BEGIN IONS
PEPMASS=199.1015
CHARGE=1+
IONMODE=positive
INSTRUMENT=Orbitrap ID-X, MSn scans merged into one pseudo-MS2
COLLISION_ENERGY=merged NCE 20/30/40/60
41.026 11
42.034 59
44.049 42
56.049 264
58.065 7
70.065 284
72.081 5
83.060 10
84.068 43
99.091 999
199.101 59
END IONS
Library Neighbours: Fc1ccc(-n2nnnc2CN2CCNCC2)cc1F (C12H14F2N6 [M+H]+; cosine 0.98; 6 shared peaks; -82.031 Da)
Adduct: [M+H]+
Candidate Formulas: C8H14N4S (+1.5 ppm), C7H16ClFN2O (+3.6 ppm), C5H15FN4OS (-4.2 ppm), C6H16FN2O2P (+4.4 ppm)
Formula: C8H14N4S
Smiles: Cc1nnc(CN2CCNCC2)s1
Name: 1-[(5-METHYL-1,3,4-THIADIAZOL-2-YL)METHYL]PIPERAZINE
